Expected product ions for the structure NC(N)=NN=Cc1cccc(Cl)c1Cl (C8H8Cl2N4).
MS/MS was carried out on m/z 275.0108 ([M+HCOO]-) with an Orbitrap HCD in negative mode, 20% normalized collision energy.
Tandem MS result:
44.9977:100 229.0048:31[C8H7Cl2N4-]
